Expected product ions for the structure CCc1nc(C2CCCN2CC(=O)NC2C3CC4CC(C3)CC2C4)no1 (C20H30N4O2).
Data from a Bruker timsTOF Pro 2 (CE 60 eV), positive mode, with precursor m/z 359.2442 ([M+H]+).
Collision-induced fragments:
67.055 ... 3 (C5H7+); 70.065 ... 5 (C4H8N+); 77.039 ... 7; 79.054 ... 20 (C6H7+); 81.070 ... 6 (C6H9+)
82.065 ... 15 (C5H8N+); 91.055 ... 6; 93.070 ... 28 (C7H9+); 107.086 ... 21 (C8H11+); 135.117 ... 100 (C10H15+)
180.114 ... 3 (C9H14N3O+); 261.196 ... 5 (C16H25N2O+)
